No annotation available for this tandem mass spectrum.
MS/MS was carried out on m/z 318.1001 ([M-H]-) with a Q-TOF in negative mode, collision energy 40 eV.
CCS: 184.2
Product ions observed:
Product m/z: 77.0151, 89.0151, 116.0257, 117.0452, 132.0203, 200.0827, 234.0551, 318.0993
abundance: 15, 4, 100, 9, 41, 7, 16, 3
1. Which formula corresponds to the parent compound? C17H13N5O2
2. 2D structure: N#Cc1c[nH]c(-c2nc(-c3ccc(C(=O)NC4CC4)cc3)no2)c1
